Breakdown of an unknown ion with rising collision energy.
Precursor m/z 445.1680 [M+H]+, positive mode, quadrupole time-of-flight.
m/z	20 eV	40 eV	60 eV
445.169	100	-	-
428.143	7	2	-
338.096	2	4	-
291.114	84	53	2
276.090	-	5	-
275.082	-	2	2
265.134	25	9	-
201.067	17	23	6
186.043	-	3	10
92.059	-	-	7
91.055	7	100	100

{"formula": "C25H21FN4O3", "smiles": "COc1ccccc1-c1nn(Cc2ccccc2)cc1C(=O)Nc1ccc(F)c(C(N)=O)c1"}
